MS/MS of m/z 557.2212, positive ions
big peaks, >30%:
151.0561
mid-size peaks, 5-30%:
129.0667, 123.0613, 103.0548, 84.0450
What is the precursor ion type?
[2M+H]+
Which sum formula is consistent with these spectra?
C14H15FN2O3
What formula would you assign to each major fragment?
129.0667 C5H9N2O2+, 84.0450 C4H6NO+
Which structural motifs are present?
amide, lactam, benzene ring, aryl fluoride
Can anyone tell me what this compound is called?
(2R)-N-(8-fluoro-3,4-dihydro-2H-1-benzopyran-4-yl)-5-oxopyrrolidine-2-carboxamide
Structural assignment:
c12c(F)cccc1C(NC(=O)C1CCC(=O)N1)CCO2
MS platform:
Bruker timsTOF Pro 2
Collision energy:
60 eV
Collision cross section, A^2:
221.7
